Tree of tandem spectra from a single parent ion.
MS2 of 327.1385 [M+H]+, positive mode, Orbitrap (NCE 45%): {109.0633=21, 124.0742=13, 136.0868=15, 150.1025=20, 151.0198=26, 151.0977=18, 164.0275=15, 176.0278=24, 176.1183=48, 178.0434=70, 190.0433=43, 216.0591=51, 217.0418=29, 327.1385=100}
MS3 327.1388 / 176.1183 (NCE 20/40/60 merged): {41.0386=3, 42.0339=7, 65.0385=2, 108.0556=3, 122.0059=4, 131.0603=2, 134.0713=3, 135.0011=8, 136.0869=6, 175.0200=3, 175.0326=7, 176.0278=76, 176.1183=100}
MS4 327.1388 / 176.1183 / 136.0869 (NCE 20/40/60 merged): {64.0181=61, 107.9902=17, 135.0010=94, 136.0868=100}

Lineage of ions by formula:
C16H19N6S+, minus C6H5N3S gives C10H14N3+, minus C3H4 gives C7H10N3+
Question: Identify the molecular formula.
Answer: C16H18N6S
Question: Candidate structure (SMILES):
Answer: c1nc(N2CCC(c3nncn3C3CC3)CC2)c2ccsc2n1
